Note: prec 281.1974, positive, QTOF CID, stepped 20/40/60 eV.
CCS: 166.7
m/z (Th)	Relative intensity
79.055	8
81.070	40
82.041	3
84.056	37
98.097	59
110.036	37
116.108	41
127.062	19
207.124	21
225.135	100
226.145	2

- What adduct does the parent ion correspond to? [M+H]+
- Theoretical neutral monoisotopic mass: 280.1899
- Which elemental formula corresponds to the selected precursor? C14H25N4O2+
- For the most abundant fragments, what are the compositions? 225.135 C10H17N4O2+; 207.124 C10H15N4O+; 127.062 C4H7N4O+; 116.108 C6H14NO+; 110.036 C4H4N3O+; 98.097 C6H12N+; 84.056 C3H6N3+; 81.070 C6H9+
- What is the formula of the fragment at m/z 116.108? C6H14NO+
- Annotated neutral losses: C4H8 (butene) to 225.135
- Neutral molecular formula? C14H24N4O2
- What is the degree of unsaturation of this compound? 5
- Contained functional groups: alcohol; urea; pyrazole
- Putative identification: 3-(1-tert-butyl-1H-pyrazol-5-yl)-1-(2-hydroxycyclohexyl)urea
- Top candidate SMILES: n1ccc(NC(=O)NC2CCCCC2O)n1C(C)(C)C
